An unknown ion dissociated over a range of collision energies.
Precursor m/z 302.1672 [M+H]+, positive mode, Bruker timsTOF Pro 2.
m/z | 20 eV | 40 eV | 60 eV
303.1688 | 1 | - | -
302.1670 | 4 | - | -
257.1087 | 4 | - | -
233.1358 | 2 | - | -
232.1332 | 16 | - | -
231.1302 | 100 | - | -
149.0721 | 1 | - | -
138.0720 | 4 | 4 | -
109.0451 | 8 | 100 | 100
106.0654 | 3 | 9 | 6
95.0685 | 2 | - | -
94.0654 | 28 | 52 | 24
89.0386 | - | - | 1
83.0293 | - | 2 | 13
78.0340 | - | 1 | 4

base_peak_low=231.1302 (C14H16FN2+); base_peak_high=109.0451 (C7H6F+)
{"fragments": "231.1302 C14H16FN2+; 109.0451 C7H6F+; 94.0654 C6H8N+", "formula": "C17H20FN3O", "smiles": "CCNC(=O)N(CCc1ccccn1)Cc1ccc(F)cc1"}
